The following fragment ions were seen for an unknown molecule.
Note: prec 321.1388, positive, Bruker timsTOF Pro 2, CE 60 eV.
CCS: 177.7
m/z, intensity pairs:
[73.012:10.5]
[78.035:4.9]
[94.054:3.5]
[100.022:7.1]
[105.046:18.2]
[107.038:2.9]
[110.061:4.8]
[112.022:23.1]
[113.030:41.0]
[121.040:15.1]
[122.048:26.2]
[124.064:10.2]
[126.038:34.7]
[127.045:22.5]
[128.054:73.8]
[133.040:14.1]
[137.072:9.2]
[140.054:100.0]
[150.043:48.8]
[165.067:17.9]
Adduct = [M+H]+
Precursor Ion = C15H21N4O2S+
Fragments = 150.043 C7H6N2O2+; 140.054 C7H10NS+; 128.054 C6H10NS+; 126.038 C6H8NS+; 113.030 C5H7NS+
Formula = C15H20N4O2S
Name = 1-(6-methoxy-2-methylpyridin-3-yl)-3-[2-(4-methyl-1,3-thiazol-2-yl)propyl]urea
Smiles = COc1ccc(NC(=O)NCC(C)c2nc(C)cs2)c(C)n1
